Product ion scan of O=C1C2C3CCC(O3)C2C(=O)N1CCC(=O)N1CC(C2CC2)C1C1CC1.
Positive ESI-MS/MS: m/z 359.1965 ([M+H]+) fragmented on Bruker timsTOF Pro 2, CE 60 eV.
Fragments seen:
strong (>30%): 77.039 [C6H5+] 79.054 [C6H7+] 95.049 [C6H7O+] 123.044 [C7H7O2+] 150.055 [C8H8NO2+] 168.066 [C8H10NO3+] 180.066 [C9H10NO3+] 194.081 [C10H12NO3+]
medium (5-30%): 91.054 [C7H7+] 93.070 [C7H9+] 108.046 [C6H6NO+] 124.076 [C7H10NO+] 136.040 [C7H6NO2+] 152.071 [C8H10NO2+] 166.087 [C9H12NO2+] 222.077 [C11H12NO4+]
